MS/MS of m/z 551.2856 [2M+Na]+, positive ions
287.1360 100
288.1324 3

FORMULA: C14H20N2O3
FRAGMENTS: 287.1360 C14H20N2NaO3+
INSTRUMENT: Bruker timsTOF Pro 2
COLLISION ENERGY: 40 eV
CCS: 241.6
